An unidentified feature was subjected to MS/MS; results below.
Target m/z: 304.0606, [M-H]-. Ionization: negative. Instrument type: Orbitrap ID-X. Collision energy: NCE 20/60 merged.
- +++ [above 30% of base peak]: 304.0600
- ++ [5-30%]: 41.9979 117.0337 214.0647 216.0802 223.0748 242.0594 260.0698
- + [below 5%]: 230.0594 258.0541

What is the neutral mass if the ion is [M-H]-? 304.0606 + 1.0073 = 305.0679 Da.
The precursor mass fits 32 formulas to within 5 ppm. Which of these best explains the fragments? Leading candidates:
C8H9F2N7O4 -1.7 ppm, 93%
C10H12F5NO4 -2.5 ppm, 86%
C18H11NO4 -3.1 ppm, 93%
C9H13FN5O4P -3.4 ppm, 93%
Fragment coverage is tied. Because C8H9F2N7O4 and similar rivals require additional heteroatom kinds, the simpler C18H11NO4 is chosen (-3.1 ppm; RDBE 14).
So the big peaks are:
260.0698 C17H10NO2-, loss of CO2
242.0594 C17H8NO-, loss of CH2O3
216.0802 C16H10N-, loss of C2O4
214.0647 C16H8N-, loss of C2H2O4
41.9979 CNO-, loss of C17H10O3; cyanate
Result: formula C18H11NO4, SMILES O=C1NC(=O)c2c(O)c(-c3ccccc3)c(O)c3cccc1c23
